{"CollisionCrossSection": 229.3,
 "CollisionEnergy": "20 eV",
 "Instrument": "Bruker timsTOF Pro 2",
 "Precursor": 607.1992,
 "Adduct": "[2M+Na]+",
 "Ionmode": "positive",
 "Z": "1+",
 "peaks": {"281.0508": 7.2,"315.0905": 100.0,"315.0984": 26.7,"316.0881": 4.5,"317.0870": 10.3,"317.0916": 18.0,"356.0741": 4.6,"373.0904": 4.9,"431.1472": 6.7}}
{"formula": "C15H17FN2OS", "rdbe": "8"}
